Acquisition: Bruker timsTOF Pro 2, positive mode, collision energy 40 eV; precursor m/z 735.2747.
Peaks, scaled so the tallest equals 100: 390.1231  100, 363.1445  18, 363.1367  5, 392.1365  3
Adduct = [2M+H]+
Neutral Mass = 367.1332
Precursor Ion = C40H37F2N6O6+
Formula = C20H18FN3O3
Rdbe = 13
Groups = amide; methoxy; benzene ring; pyrazole; aryl fluoride
Smiles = COc1ccc(-n2cc(O)c(C(=O)NC3(c4cccc(F)c4)CC3)n2)cc1
